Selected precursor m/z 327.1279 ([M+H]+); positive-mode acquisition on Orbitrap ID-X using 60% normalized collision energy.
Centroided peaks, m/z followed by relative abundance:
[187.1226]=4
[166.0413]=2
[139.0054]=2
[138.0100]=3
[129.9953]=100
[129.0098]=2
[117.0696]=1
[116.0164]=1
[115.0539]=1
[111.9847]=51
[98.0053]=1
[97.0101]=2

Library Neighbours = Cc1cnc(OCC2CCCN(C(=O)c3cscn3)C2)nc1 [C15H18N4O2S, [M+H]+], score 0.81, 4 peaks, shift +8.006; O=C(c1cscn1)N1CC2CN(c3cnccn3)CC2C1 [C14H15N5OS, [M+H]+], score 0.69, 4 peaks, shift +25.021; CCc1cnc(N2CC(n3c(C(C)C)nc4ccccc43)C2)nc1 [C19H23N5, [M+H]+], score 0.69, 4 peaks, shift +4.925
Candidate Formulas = C17H18N4OS (+1.5 ppm), C12H13F3N8 (-2.8 ppm), C9H22N6O3S2 (+3.5 ppm); 24 CHNOPSFCl formulas within 5 ppm
Formula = C17H18N4OS
Fragments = 187.1226 C12H15N2+, 111.9847 C4H2NOS+
Smiles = CC(C)c1nc2ccccc2n1C1CN(C(=O)c2cscn2)C1
